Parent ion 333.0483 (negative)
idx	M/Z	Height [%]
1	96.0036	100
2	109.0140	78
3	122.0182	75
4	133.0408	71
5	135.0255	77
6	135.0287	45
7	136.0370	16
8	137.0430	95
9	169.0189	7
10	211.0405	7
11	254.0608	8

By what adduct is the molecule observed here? [M-H]-. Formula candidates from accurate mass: C16H15ClN2O2S (+3.9 ppm), C14H11FN4O3S (+5.9 ppm), C15H14ClF3O3 (-8.3 ppm); 109 CHNOPSFCl formulas within 10 ppm. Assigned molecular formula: C16H15ClN2O2S. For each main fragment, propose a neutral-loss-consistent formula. 211.0405 C10H10ClNO2-; 169.0189 C7H6ClN2O-; 137.0430 C8H9S-; 136.0370 C8H8S-; 135.0287 C8H7S-; 133.0408 C7H5N2O-; 109.0140 C6H5S-; 96.0036 C5H4S-. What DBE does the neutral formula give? 10. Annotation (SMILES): Cc1ccc(C2CC2C(=O)Nc2ccc(Cl)c(C(N)=O)c2)s1. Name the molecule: 2-chloro-5-[2-(5-methylthiophen-2-yl)cyclopropaneamido]benzamide. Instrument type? Bruker timsTOF Pro 2. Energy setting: 60 eV. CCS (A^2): 186.1.
